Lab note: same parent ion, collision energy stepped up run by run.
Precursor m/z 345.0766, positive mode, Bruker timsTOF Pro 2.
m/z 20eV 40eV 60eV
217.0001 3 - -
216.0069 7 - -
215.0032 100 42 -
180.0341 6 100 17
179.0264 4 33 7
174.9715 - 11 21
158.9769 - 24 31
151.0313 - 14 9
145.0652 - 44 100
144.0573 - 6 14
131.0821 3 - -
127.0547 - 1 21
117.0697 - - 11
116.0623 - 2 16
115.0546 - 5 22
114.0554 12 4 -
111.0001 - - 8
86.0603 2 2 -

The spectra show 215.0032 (C10H9Cl2O+) as the strongest signal at low energy, with 145.0652 (C10H9O+) taking its place at high energy.
Which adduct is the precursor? [M+H]+. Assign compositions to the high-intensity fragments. 215.0032 C10H9Cl2O+, 179.0264 C10H8ClO+, 174.9715 C7H5Cl2O+, 158.9769 C7H5Cl2+, 151.0313 C9H8Cl+, 145.0652 C10H9O+, 114.0554 C5H8NO2+. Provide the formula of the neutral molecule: C15H18Cl2N2O3. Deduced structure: C(C)C(=O)NCC(=O)NC1CCCOc2c1ccc(Cl)c2Cl.
